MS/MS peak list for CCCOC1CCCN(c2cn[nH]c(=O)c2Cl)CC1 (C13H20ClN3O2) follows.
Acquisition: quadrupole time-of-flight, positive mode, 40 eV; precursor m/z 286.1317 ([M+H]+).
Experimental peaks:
m/z интенсивность отнесение
71.0498 0.118 C4H7O+
79.0549 0.106 C6H7+
81.0701 0.083 C6H9+
131.0010 0.091 C4H4ClN2O+
138.0665 0.128 C6H8N3O+
146.0121 0.132 C4H5ClN3O+
158.0121 1.000 C5H5ClN3O+
162.0663 0.073 C8H8N3O+
172.0276 0.953 C6H7ClN3O+
184.0273 0.075 C7H7ClN3O+
190.0985 0.156
208.1086 0.114 C10H14N3O2+
226.0739 0.209 C10H13ClN3O+
286.1317 0.260 C13H21ClN3O2+
